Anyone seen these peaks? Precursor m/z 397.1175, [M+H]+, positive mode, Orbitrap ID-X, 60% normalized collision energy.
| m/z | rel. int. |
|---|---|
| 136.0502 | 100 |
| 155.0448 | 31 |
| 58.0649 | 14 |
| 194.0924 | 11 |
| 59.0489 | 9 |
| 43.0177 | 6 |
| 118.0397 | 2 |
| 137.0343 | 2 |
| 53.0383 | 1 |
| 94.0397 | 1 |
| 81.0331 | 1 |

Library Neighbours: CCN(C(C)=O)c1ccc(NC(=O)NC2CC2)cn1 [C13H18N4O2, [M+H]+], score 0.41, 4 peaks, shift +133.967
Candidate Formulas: C19H17ClN6O2 (+0.2 ppm), C11H21ClN8O4S (+1.8 ppm), C13H27ClFO8P (-3.5 ppm); 94 CHNOPSFCl formulas within 5 ppm
Formula: C19H17ClN6O2
Smiles: CC(=O)c1cc(C(=O)NC(C)Cn2ccc(-c3ccc(C#N)c(Cl)c3)n2)[nH]n1
